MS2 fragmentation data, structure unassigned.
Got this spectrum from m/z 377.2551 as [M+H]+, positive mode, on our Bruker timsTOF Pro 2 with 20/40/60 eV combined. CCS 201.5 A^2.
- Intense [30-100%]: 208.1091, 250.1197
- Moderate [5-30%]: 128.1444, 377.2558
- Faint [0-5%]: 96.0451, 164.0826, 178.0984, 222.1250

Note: [M+H]+ assumed; M = 377.2551 - 1.0073 = 376.2478 Da.
10 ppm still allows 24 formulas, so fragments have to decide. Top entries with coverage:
C20H32N4O3 +1.0 ppm, 100%
C17H33FN4O4 -2.0 ppm, 100%
C18H37N2O4P -3.4 ppm, 100%
Parsimony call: C20H32N4O3 (+1.0 ppm, RDBE 7) beats C17H33FN4O4, which covers the fragments equally but needs more heteroatom kinds.
Product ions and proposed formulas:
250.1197 C12H16N3O3+, loss of C8H17N
222.1250 C11H16N3O2+, loss of C9H17NO
208.1091 C10H14N3O2+, loss of C10H19NO
128.1444 C8H18N+, loss of C12H15N3O3
96.0451 C5H6NO+, loss of C15H27N3O2
Candidate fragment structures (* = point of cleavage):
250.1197 *C(=O)CCc1c(C)nc(N2CCOCC2)[nH]c1=O
222.1250 *CCc1c(C)nc(N2CCOCC2)[nH]c1=O
208.1091 *Cc1c(C)nc(N2CCOCC2)[nH]c1=O
128.1444 *N1CCCC(CC)CC1
What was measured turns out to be C1CN(C(=O)CCc2c(C)nc(N3CCOCC3)[nH]c2=O)CCCC1CC, i.e. C20H32N4O3.
Other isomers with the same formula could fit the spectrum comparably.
